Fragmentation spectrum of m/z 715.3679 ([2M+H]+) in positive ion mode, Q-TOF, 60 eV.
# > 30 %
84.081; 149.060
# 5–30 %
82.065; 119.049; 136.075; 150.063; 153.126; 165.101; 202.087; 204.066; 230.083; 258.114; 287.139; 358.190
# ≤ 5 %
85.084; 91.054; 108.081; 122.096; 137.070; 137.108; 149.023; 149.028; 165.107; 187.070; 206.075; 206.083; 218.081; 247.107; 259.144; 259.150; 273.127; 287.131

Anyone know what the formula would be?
C18H23N5O3
Major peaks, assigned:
149.060 C9H9O2+, 136.075 C8H10NO+, 122.096 C8H12N+, 119.049 C8H7O+, 84.081 C5H10N+, 82.065 C5H8N+
Do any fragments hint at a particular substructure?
91.054 = benzyl/tropylium; 84.081 = tetrahydropyridinium (piperidine type)
Assigned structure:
n1nc(C(=O)NC(C)c2ccc3c(c2)OCO3)c(C)n1C1CCNCC1
